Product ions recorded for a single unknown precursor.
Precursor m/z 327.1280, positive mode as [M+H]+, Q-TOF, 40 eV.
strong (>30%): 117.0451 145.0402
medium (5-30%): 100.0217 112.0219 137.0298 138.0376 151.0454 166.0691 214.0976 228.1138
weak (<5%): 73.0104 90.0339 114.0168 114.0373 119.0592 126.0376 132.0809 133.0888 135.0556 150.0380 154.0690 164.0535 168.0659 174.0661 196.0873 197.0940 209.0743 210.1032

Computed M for [M+H]+: 327.1280 - 1.0073 = 326.1207
Q: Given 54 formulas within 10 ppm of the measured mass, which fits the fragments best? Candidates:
C14H19FN4O2S -1.7 ppm, 94%
C17H18N4OS +1.8 ppm, 96%
C15H23N2O2PS -3.3 ppm, 88%
Most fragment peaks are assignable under C17H18N4OS, so it is kept (+1.8 ppm, RDBE 11).
Assigned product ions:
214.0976 C12H12N3O+, loss of C5H7NS
166.0691 C9H12NS+, loss of C8H7N3O
145.0402 C8H5N2O+, loss of C9H14N2S
138.0376 C7H8NS+, loss of C10H11N3O
137.0298 C7H7NS+, loss of C10H12N3O
117.0451 C7H5N2+, loss of C10H14N2OS
112.0219 C5H6NS+, loss of C12H13N3O
Fragment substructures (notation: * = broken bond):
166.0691 *CCCCC(*)c1nc(C)cs1
145.0402 *C(=O)c1ccc(C#N)c(C)n1
138.0376 *CCC(*)c1nc(C)cs1
137.0298 *CCC(*)c1nc(C)cs1
Everything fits Cc1csc(C2CCCCN2C(=O)c2ccc(C#N)c(C)n2)n1, a C17H18N4OS molecule.
